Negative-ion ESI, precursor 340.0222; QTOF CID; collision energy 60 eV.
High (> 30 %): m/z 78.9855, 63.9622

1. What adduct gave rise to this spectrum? [M-H]-
2. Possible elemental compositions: C15H13ClFNO3S (+1.8 ppm), C9H8F4N5O3P (-1.8 ppm), C9H9F2N3O9 (-3.5 ppm), C14H16NO3PS2 (-4.2 ppm), C8H14Cl2N7O2P (-8.5 ppm); 114 CHNOPSFCl formulas within 10 ppm
3. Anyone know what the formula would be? C15H13ClFNO3S
4. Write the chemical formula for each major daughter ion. 78.9855 CH3O2S-; 63.9622 O2S-
5. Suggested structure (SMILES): CS(=O)(=O)Cc1cc(F)ccc1NC(=O)c1ccc(Cl)cc1
6. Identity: 4-chloro-N-[4-fluoro-2-(methanesulfonylmethyl)phenyl]benzamide
